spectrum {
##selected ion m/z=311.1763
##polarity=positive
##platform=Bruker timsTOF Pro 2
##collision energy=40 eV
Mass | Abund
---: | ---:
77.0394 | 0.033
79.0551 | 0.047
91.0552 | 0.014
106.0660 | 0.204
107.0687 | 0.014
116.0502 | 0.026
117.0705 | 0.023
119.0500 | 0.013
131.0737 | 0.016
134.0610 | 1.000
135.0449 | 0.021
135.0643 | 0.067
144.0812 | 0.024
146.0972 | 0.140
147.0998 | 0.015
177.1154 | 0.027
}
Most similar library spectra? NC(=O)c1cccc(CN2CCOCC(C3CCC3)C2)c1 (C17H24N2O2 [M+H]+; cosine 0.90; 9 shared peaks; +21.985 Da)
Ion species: [M+H]+
What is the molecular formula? C19H22N2O2
What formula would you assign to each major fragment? 146.0972 C10H12N+; 134.0610 C8H8NO+; 106.0660 C7H8N+
Marker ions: 77.0394 = phenyl
Please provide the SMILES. Cc1ccccc1C1CN(Cc2cccc(C(N)=O)c2)CCO1
